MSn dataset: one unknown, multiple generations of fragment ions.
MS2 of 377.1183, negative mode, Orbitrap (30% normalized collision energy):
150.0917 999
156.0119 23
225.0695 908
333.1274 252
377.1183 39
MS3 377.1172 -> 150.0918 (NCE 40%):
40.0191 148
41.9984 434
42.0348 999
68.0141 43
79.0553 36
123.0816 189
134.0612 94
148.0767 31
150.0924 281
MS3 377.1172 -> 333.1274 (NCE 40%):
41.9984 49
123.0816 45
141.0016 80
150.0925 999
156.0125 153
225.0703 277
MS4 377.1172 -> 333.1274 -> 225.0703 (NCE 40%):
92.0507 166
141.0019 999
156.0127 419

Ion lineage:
C18H21N2O5S- -(C9H9NO4S)-> C9H12NO-
C18H21N2O5S- -(CO2)-> C17H21N2O3S- -(C7H8O)-> C10H13N2O2S-
adduct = [M-H]-
formula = C18H22N2O5S
smiles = c1cc(S(=O)(=O)N2CCN(C(=O)C3=C(C)CCC3)CC2)ccc1C(=O)O
